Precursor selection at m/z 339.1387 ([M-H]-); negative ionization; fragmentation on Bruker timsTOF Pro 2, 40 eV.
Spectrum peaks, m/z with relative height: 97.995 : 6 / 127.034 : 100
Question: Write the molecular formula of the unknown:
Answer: C16H24N2O4S
Question: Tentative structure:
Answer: Cc1sc(CNC(=O)C(O)C2CCCCCCC2)nc1C(=O)O
Question: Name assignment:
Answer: 2-[(2-cyclooctyl-2-hydroxyacetamido)methyl]-5-methyl-1,3-thiazole-4-carboxylic acid
